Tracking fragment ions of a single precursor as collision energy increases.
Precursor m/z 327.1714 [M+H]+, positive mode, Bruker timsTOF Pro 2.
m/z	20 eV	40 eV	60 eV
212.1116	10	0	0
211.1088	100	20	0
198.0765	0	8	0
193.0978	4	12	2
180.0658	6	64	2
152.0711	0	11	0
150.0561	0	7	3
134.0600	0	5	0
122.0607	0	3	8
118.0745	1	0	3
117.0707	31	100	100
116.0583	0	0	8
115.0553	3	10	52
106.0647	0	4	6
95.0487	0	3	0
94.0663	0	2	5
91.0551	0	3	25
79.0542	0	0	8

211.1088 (C10H15N2O3+) dominates at low energy and 117.0707 (C9H9+) at high energy.
Fragments: 211.1088 C10H15N2O3+; 193.0978 C10H13N2O2+; 180.0658 C9H10NO3+; 152.0711 C8H10NO2+; 117.0707 C9H9+; 115.0553 C9H7+; 91.0551 C7H7+
Formula: C19H22N2O3
Smiles: CN(C(=O)c1coc(C2CCOCC2)n1)C1CCc2ccccc21
